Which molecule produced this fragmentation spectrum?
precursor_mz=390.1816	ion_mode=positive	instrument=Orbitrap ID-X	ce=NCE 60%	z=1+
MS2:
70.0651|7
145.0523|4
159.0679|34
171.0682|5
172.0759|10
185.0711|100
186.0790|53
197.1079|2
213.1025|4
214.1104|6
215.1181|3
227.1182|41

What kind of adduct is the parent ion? [M+H]+. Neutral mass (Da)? 389.1739. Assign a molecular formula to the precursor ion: C23H24N3O3+. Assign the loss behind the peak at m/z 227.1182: C9H9NO2. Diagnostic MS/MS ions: 70.0651 = pyrrolinium (proline/pyrrolidine immonium). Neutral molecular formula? C23H23N3O3. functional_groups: amide, ketone, benzene ring, pyridine, pyrrolidine. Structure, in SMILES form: CC(=O)c1ccc(NC(=O)COc2cccc3ccc(N4CCCC4)nc23)cc1.
